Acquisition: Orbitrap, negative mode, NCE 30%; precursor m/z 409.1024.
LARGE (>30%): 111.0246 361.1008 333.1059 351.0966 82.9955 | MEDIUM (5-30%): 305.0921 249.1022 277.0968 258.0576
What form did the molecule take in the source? [M-H]-. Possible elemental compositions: C22H19FN2O3S (-0.9 ppm), C23H12F2N6 (+1.3 ppm), C17H22F4N2OS2 (-3.1 ppm), C15H30ClF2O2PS2 (+3.7 ppm), C12H20ClF5N6S (+4.4 ppm); 109 CHNOPSFCl formulas within 5 ppm. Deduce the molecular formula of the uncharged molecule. C22H19FN2O3S. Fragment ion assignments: 361.1008 C21H17N2O2S-; 351.0966 C20H16FN2OS-; 333.1059 C20H17N2OS-; 111.0246 C9H3-; 82.9955 C4H3S-. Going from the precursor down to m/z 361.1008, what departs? CHFO. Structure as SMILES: c1ccc(F)c(OCC(=O)Nc2ccc3c(c2)CN(C(=O)c2cccs2)CC3)c1.
